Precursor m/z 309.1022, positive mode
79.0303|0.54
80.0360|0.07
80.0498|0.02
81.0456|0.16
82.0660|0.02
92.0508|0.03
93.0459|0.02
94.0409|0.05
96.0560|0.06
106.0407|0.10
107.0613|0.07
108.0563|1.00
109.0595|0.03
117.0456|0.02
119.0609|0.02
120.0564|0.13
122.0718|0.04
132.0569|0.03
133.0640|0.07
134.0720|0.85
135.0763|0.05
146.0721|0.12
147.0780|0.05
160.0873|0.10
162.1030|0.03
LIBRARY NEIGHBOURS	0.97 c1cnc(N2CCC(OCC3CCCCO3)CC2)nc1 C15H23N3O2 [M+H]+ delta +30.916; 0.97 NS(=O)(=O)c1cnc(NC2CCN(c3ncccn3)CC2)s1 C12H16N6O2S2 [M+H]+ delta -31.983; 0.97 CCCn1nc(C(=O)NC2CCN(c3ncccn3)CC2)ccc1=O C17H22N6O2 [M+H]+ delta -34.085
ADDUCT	[M+H]+
FORMULA	C13H16N4O3S
FRAGMENTS	134.0720 C7H8N3+, 120.0564 C6H6N3+, 108.0563 C5H6N3+, 81.0456 C4H5N2+, 79.0303 C4H3N2+
RDBE	8
GROUPS	sulfonamide; piperidine; furan; pyrimidine
SMILES	O=S(=O)(NC1CCN(c2ncccn2)CC1)c1ccco1
INSTRUMENT	Bruker timsTOF Pro 2
COLLISION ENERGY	60 eV
CCS	161.1
